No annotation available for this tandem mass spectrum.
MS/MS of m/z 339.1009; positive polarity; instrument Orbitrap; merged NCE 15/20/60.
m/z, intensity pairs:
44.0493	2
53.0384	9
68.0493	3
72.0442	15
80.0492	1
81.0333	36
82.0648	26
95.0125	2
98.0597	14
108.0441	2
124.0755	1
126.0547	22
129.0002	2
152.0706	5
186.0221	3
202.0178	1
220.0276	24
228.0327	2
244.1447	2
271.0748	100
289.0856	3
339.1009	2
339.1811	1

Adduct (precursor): [M+H]+. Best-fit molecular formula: C15H18N2O5S. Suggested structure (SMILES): o1c(C(=O)N(C)C)ccc1S(=O)(=O)N(Cc1ccco1)C1CC1.
